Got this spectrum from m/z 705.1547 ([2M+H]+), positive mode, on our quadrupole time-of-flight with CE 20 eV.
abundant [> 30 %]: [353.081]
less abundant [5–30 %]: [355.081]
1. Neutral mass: 352.0742
2. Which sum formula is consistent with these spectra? C16H12N6O2S
3. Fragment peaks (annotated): 353.081 C16H13N6O2S+
